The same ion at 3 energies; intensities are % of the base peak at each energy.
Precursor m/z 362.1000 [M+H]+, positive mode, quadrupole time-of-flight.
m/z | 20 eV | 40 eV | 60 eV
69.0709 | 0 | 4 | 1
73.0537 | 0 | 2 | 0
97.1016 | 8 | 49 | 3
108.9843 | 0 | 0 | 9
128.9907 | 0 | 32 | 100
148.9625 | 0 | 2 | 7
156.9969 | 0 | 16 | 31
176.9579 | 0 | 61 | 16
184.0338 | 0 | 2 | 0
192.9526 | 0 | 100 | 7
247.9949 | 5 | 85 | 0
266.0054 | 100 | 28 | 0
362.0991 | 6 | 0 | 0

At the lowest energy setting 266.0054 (C9H10ClFNO3S+) is the base peak; at the highest, 128.9907 (C6H3ClF+) is.
- Fragment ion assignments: 266.0054 C9H10ClFNO3S+, 247.9949 C9H8ClFNO2S+, 192.9526 C6H3ClFO2S+, 176.9579 C6H3ClFOS+, 156.9969 C6H5O3S+, 128.9907 C6H3ClF+, 97.1016 C7H13+
- Which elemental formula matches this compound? C16H21ClFNO3S
- Report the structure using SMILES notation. CC1CCCCC1N(C)C(=O)CS(=O)(=O)c1ccc(F)c(Cl)c1
- Which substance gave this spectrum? 2-(3-chloro-4-fluorobenzenesulfonyl)-N-methyl-N-(2-methylcyclohexyl)acetamide
